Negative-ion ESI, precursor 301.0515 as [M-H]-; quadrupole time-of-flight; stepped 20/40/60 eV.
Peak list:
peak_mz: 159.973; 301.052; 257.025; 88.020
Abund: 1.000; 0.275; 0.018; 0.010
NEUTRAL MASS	302.0589
PRECURSOR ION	C13H15Cl2N2O2-
FRAGMENTS	159.973 C6H4Cl2N-
FORMULA	C13H16Cl2N2O2
RDBE	6
GROUPS	amide, alcohol, tertiary amine, benzene ring, pyrrolidine, aryl chloride
SMILES	C1CC(C(=O)Nc2cc(Cl)cc(Cl)c2)N(CCO)C1
